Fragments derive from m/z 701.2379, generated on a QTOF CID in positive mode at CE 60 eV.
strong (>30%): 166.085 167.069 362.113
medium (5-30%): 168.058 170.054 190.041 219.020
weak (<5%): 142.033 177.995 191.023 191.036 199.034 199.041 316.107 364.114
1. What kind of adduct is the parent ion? [2M+Na]+
2. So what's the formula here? C17H22ClNO4
3. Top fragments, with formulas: 362.113 C17H22ClNNaO4+; 190.041 C11H9ClN+; 168.058 C9H11ClN+; 166.085 C7H13NNaO2+
4. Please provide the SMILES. CCC1OCCC1C(=O)NC(CC)(C(=O)O)c1ccc(Cl)cc1
5. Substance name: rac-2-(4-chlorophenyl)-2-{[(2R,3S)-2-ethyloxolan-3-yl]formamido}butanoic acid
